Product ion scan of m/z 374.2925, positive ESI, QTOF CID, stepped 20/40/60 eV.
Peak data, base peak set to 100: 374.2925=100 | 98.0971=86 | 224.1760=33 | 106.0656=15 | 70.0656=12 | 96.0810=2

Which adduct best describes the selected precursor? [M+H]+
Monoisotopic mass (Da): 373.2842
Top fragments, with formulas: 224.1760 C12H22N3O+, 106.0656 C7H8N+, 98.0971 C6H12N+, 70.0656 C4H8N+
Assign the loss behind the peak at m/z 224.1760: C9H14N2
Which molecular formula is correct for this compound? C21H35N5O
RDBE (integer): 7
Structure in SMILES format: CCN(C(=O)NC1CCN(C2CCN(C)CC2)CC1)C(C)c1cccnc1
